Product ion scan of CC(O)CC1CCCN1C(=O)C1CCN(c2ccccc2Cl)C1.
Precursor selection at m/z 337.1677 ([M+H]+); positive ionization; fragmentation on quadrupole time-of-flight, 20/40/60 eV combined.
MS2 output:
- INTENSE: 180.0583, 337.1685
- MODERATE: 111.0002, 112.1126, 130.1234, 138.0113, 178.0431, 208.0526, 319.1584
- FAINT: 70.0655, 95.0859, 130.0661, 140.0268, 144.0812, 180.1390, 277.1118
